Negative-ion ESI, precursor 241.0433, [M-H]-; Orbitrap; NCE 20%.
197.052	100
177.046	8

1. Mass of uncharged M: 242.0503
2. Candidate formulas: C11H12FO3P (-1.0 ppm), C10H8F2N2O3 (+1.1 ppm), C14H11O2P (+3.8 ppm), C5H12ClFN6S (-4.5 ppm); 12 CHNOPSFCl formulas within 5 ppm
3. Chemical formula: C10H8F2N2O3
4. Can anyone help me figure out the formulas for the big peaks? 197.052 C9H7F2N2O-; 177.046 C9H6FN2O-
5. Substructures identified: carboxylic acid; urea; benzene ring; aryl fluoride
6. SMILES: Fc1cc(F)c(C(=O)O)cc1N1CCNC1=O
